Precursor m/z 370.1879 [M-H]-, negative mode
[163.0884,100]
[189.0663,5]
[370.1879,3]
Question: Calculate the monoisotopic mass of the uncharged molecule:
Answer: 371.1957
Question: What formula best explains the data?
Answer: C19H25N5O3
Question: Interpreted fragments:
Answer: 189.0663 C10H9N2O2-, 163.0884 C9H11N2O-
Question: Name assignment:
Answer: N-benzyl-2-({[2-(1-methyl-1H-pyrazol-5-yl)oxan-4-yl]carbamoyl}amino)acetamide
Question: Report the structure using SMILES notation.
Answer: Cn1nccc1C1CC(NC(=O)NCC(=O)NCc2ccccc2)CCO1
Question: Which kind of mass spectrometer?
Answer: Bruker timsTOF Pro 2
Question: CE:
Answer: 20/40/60 eV combined
Question: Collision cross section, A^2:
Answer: 194.4
